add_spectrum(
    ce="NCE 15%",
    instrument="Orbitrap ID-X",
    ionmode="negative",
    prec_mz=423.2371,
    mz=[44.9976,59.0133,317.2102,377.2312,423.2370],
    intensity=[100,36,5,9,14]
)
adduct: [M+HCOO]-
formula: C22H34O5
fragments: 377.2312 C22H33O5-; 317.2102 C20H29O3-; 59.0133 C2H3O2-; 44.9976 CHO2-
diagnostic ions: 59.0133 = acetate or sugar cross-ring ion
smiles: CC(=O)OC1CC(C)C(O)(CCC2=CC(=O)OC2)C2(C)CCCC(C)(C)C12
name: vitexilactone
main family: Lamiaceae
